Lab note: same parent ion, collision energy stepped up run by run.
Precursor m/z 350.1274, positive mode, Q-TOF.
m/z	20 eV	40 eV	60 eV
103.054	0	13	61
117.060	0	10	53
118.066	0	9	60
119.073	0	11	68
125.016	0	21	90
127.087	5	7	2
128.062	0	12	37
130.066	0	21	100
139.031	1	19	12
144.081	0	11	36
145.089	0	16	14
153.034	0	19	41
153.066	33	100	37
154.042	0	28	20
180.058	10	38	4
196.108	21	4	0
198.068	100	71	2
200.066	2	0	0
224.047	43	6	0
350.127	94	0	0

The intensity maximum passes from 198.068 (C10H13ClNO+) at low energy to 130.066 (C9H8N+) at high energy.
1. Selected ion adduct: [M+H]+
2. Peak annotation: 224.047 C11H11ClNO2+, 198.068 C10H13ClNO+, 196.108 C9H14N3O2+, 180.058 C10H11ClN+, 154.042 C8H9ClN+, 153.066 C7H9N2O2+, 145.089 C10H11N+, 144.081 C10H10N+
3. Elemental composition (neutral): C17H20ClN3O3
4. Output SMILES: c1c(Cl)cccc1C1CN(C(=O)Nc2cc(C(C)C)on2)CCO1
